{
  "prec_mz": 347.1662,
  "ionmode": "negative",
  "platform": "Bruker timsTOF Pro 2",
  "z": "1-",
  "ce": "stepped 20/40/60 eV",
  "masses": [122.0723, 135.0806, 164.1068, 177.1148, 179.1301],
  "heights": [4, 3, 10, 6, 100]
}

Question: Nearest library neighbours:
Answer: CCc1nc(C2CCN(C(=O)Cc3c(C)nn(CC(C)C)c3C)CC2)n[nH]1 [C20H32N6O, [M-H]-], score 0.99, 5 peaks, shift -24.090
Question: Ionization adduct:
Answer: [M-H]-
Question: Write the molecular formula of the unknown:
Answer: C16H24N6OS
Question: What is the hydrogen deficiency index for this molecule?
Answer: 8
Question: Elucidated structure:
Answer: CCc1nc(C2CCN(C(=O)Nc3ncc(C(C)C)s3)CC2)n[nH]1
Question: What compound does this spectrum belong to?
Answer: 4-(5-ethyl-1H-1,2,4-triazol-3-yl)-N-[5-(propan-2-yl)-1,3-thiazol-2-yl]piperidine-1-carboxamide
